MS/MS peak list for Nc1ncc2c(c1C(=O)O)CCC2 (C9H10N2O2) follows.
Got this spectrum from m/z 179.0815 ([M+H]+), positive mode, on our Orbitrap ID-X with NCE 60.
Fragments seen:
(42.034,42)
(65.038,12)
(79.054,81)
(89.038,7)
(92.049,37) C6H6N+
(95.049,18)
(105.045,23) C6H5N2+
(106.065,51) C7H8N+
(116.049,27) C8H6N+
(118.052,6) C7H6N2+
(132.068,6) C8H8N2+
(133.076,100) C8H9N2+
(134.060,10) C8H8NO+
(143.060,8) C9H7N2+
(151.087,12) C8H11N2O+
(161.071,42) C9H9N2O+
